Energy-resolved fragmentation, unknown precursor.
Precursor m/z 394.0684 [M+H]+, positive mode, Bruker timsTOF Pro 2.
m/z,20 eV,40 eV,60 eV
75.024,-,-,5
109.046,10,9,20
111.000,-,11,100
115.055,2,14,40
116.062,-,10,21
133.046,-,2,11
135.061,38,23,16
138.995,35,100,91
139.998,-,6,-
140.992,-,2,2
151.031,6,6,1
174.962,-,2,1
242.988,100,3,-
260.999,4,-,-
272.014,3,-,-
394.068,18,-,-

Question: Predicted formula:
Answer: C19H17ClFNO3S
Question: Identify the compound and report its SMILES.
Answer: O=C(NC1CC1c1ccc(F)cc1)C1(S(=O)(=O)c2ccc(Cl)cc2)CC1
